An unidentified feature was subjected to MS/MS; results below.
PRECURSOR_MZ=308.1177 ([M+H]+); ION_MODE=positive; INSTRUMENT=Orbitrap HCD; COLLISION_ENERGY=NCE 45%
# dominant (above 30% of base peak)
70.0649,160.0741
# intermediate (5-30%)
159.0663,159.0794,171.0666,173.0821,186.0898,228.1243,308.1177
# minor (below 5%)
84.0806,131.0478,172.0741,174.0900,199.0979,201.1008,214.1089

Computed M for [M+H]+: 308.1177 - 1.0073 = 307.1104
Formula: C13H17N5O2S, +0.4 ppm, RDBE 8 (one of 22 candidates at 5 ppm).
The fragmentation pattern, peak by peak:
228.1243 C12H14N5+, loss of CH4O2S
186.0898 C10H10N4+, loss of C3H8NO2S
173.0821 C9H9N4+, loss of C4H9NO2S
171.0666 C9H7N4+, loss of C4H11NO2S
160.0741 C8H8N4+, loss of C5H10NO2S
159.0663 C8H7N4+, loss of C5H11NO2S
70.0649 C4H8N+, loss of C9H10N4O2S; pyrrolinium (proline/pyrrolidine immonium)
Fragment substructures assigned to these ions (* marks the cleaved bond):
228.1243 *N(C)C1CCN(c2ncnc3ncccc23)C1
186.0898 *CCN(C*)c1ncnc2ncccc12
70.0649 *C1CCN(*)C1
Candidate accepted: CN(C1CCN(c2ncnc3ncccc23)C1)S(C)(=O)=O, C13H17N5O2S.
